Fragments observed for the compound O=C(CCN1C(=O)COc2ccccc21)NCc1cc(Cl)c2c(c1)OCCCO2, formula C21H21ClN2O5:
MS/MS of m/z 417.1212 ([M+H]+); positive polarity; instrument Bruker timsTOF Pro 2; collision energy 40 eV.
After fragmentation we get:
M/Z       height    Annotation
133.066   7         C9H9O+
134.062   15        C8H8NO+
162.056   28        C9H8NO2+
169.006   33        C8H6ClO2+
197.037   100       C10H10ClO2+
204.066   7         C11H10NO3+
